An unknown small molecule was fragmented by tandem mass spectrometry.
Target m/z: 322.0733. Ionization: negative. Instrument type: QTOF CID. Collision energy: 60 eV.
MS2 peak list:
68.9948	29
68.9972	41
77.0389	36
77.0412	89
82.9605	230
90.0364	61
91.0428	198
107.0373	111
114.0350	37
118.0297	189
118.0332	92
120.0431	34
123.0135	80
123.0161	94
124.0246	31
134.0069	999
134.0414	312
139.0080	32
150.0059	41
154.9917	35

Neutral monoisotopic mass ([M-H]-): 322.0733 + 1.0073 = 323.0806 Da
Formula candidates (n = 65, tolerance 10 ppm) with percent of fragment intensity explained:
C13H16F3NO3S +0.9 ppm, 99%
C9H18N5O4PS -3.5 ppm, 92%
C10H18ClN5O3S -4.1 ppm, 96%
C16H15F2NO2S +4.4 ppm, 96%
C13H19F2NO2S2 -6.0 ppm, 96%
Product-ion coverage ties C13H16F3NO3S with C10H18ClN5O3S; formula assigned as C13H16F3NO3S (+0.9 ppm, RDBE 5).
Given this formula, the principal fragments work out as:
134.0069 C7H4NS-, loss of C6H11F3O3
114.0350 C8H4N-, loss of C5H11F3O3S
91.0428 C6H5N-, loss of C7H10F3O3S
77.0389 C6H5-, loss of C7H10F3NO3S
Fragment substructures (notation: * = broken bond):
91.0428 *Nc1ccccc1*
77.0389 *c1ccccc1*
Structure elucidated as O=S(=O)(c1ccccc1NCC1(O)CCCC1)C(F)(F)F; its formula is C13H16F3NO3S.
